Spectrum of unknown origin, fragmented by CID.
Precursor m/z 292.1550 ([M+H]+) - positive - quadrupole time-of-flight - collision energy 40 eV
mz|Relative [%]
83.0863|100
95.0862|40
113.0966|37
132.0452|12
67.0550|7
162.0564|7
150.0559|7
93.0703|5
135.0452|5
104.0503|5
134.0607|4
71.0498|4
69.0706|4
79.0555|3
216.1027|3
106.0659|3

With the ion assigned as [M+H]+, the free molecule has mass 292.1550 - 1.0073 = 291.1477.
Note: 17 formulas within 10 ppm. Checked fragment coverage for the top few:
C9H21N7O2S -0.1 ppm, 84%
C16H21NO4 +2.3 ppm, 99%
C10H22N5O3P +5.8 ppm, 84%
C14H18FN5O -6.2 ppm, 92%
C9H18FN7O3 +7.6 ppm, 84%
m/z 162.0564 is explained by C16H21NO4 as C9H8NO2+; no subformula of C14H18FN5O matches it.
The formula C16H21NO4 best accounts for the observed fragments, at +2.3 ppm and RDBE 7.
Fragment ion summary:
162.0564 C9H8NO2+, loss of C7H14O2
150.0559 C8H8NO2+, loss of C8H14O2
135.0452 C8H7O2+, loss of C8H15NO2
132.0452 C8H6NO+, loss of C8H16O3
113.0966 C7H13O+, loss of C9H9NO3
95.0862 C7H11+, loss of C9H11NO4
93.0703 C7H9+, loss of C9H13NO4
83.0863 C6H11+, loss of C10H11NO4
67.0550 C5H7+, loss of C11H15NO4
These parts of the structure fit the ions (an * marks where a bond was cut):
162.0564 *C(=O)Nc1ccc(C)c(C(*)=O)c1
150.0559 *Nc1ccc(C)c(C(=O)O)c1
135.0452 *c1ccc(C)c(C(=O)O)c1
113.0966 *C1OCCC1C(C)C
This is rac-2-methyl-5-[(2R,3R)-3-(propan-2-yl)oxolane-2-amido]benzoic acid (C16H21NO4): Cc1ccc(NC(=O)C2OCCC2C(C)C)cc1C(=O)O
